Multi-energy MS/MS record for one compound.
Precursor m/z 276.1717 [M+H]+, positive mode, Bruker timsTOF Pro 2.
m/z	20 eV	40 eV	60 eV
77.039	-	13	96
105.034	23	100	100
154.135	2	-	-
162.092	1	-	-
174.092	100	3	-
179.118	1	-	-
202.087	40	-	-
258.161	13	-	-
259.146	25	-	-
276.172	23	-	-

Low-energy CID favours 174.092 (C11H12NO+), whereas high-energy CID favours 105.034 (C7H5O+).
- Formula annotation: C15H21N3O2
- Which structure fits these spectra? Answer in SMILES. NCCCNC(=O)C1CCCN1C(=O)c1ccccc1
- Library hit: N-(3-aminopropyl)-1-benzoylpyrrolidine-2-carboxamide
